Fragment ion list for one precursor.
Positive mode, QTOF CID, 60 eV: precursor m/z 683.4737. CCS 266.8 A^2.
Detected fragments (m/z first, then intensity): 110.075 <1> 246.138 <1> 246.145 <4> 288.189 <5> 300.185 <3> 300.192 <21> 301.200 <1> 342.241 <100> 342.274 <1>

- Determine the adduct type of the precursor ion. [2M+H]+
- Give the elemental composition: C18H27N7
- Translate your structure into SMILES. CC(C)n1cnnc1C1CCN(c2cc(NCC3CC3)ncn2)CC1
